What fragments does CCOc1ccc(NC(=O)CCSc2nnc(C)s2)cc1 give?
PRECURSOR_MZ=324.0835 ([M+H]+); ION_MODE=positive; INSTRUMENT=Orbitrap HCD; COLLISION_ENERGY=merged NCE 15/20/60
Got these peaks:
strong (>30%): 192.1017 [C11H14NO2+] 186.9993 [C6H7N2OS2+] 55.0178 [C3H3O+]
medium (5-30%): 164.0706 [C9H10NO2+] 150.0913 [C9H12NO+] 146.0600 [C9H8NO+] 138.0914 [C8H12NO+] 136.0757 [C8H10NO+] 122.0600 [C7H8NO+] 110.0600 [C6H8NO+] 108.0444 [C6H6NO+]
weak (<5%): 324.0838 [C14H18N3O2S2+] 174.0915 [C11H12NO+] 163.0628 [C9H9NO2+] 132.9887 [C3H5N2S2+]
